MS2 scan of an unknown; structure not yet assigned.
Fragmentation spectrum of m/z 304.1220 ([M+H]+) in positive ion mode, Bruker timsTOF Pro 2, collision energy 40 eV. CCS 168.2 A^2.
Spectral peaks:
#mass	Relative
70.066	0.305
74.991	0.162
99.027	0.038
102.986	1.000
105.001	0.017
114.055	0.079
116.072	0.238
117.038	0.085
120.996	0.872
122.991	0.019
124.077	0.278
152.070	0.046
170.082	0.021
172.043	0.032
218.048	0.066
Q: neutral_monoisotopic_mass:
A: 303.1140
Q: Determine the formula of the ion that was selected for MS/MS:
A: C13H22NO5S+
Q: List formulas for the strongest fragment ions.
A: 124.077 C7H10NO+; 120.996 C3H5O3S+; 117.038 C5H9OS+; 116.072 C5H10NO2+; 114.055 C5H8NO2+; 102.986 C3H3O2S+; 74.991 C2H3OS+; 70.066 C4H8N+
Q: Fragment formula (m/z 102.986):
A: C3H3O2S+
Q: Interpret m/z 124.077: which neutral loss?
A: C6H12O4S
Q: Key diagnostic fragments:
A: 70.066 = pyrrolinium (proline/pyrrolidine immonium)
Q: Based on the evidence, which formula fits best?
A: C13H21NO5S
Q: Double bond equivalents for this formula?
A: 4
Q: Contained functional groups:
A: carboxylic acid; amide; pyrrolidine
Q: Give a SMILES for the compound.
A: O=C(O)C1CCCN1C(=O)CCS(=O)(=O)C1CCCC1
